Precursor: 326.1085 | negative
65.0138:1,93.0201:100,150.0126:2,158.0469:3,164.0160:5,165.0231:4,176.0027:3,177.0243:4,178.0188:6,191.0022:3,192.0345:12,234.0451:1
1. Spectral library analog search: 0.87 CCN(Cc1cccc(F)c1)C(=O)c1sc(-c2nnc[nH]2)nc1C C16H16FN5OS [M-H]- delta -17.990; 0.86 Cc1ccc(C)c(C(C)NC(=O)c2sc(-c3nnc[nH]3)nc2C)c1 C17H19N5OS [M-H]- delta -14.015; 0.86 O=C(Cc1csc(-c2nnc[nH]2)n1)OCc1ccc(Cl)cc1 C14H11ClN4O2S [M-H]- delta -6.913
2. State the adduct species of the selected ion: [M-H]-
3. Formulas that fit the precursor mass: C16H17N5OS (+1.2 ppm), C10H19F2N5O3S (-5.8 ppm), C12H20ClF6N (-9.4 ppm); 51 CHNOPSFCl formulas within 10 ppm
4. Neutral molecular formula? C16H17N5OS
5. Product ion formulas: 192.0345 C7H6N5S-; 178.0188 C6H4N5S-; 177.0243 C7H5N4S-; 165.0231 C6H5N4S-; 164.0160 C8H6NOS-
6. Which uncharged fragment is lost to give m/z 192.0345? C9H10O
7. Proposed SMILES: CN(CCc1ccccc1)C(=O)Cc1csc(-c2nnc[nH]2)n1
8. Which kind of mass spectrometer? Bruker timsTOF Pro 2
9. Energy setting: 60 eV
10. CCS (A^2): 176.2
